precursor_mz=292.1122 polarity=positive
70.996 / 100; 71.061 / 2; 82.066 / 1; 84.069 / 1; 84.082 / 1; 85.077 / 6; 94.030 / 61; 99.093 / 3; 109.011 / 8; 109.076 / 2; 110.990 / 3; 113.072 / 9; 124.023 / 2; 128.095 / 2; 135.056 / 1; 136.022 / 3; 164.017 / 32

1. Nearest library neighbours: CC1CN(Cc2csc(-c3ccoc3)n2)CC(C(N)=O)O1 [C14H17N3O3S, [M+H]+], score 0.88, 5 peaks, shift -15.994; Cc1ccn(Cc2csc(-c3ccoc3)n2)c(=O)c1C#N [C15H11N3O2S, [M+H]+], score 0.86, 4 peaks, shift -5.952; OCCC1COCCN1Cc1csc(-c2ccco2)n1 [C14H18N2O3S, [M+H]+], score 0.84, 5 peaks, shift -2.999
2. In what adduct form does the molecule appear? [M+H]+
3. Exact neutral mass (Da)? 291.1041
4. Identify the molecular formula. C14H17N3O2S
5. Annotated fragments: 164.017 C8H6NOS+, 113.072 C5H9N2O+, 94.030 C5H4NO+, 85.077 C4H9N2+
6. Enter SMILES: CCC1C(=O)NCCN1Cc1csc(-c2ccoc2)n1
7. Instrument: Bruker timsTOF Pro 2
8. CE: 60 eV
9. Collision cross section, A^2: 167.5
